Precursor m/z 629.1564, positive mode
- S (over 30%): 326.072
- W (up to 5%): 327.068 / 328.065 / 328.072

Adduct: [2M+Na]+
Neutral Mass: 303.0842
Formula: C15H14FN3OS
Precursor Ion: C30H28F2N6NaO2S2+
Instrument: Bruker timsTOF Pro 2
Collision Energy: 20 eV
Ccs: 237.2
